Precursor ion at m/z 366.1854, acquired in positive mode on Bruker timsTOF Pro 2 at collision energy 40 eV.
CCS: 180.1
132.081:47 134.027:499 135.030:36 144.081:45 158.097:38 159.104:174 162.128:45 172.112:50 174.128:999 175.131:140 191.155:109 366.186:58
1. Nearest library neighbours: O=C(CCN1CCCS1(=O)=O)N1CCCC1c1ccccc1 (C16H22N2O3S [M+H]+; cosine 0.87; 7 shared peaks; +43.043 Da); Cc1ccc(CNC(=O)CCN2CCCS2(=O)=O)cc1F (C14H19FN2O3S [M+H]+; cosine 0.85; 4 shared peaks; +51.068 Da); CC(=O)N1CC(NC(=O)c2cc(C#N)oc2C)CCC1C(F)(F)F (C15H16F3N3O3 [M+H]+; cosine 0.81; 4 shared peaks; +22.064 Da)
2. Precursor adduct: [M+H]+
3. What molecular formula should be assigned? C18H27N3O3S
4. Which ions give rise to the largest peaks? 174.128 C12H16N+; 159.104 C11H13N+; 134.027 C4H8NO2S+
5. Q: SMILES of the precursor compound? CN(C)c1cccc(C2CCCN2C(=O)CCN2CCCS2(=O)=O)c1
